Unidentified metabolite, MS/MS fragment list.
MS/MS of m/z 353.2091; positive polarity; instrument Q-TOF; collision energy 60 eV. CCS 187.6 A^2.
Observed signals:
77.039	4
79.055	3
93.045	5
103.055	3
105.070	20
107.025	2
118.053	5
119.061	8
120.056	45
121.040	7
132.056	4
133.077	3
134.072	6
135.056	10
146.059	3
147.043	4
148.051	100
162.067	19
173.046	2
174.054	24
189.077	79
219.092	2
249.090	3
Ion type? [M+H]+
Theoretical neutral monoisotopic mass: 352.2012
Calculated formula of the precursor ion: C19H25N6O+
Assigned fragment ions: 189.077 C9H9N4O+, 174.054 C8H6N4O+, 120.056 C6H6N3+
Suggest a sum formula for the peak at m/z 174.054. C8H6N4O+
What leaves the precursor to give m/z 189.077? C10H16N2
Any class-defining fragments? 77.039 = phenyl
Formula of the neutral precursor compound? C19H24N6O
Total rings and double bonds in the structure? 11
List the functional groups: amide, tertiary amine, benzene ring, pyrazole
Proposed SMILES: CN(C)Cc1ccccc1CNC(=O)c1cn(C)nc1-c1cnn(C)c1
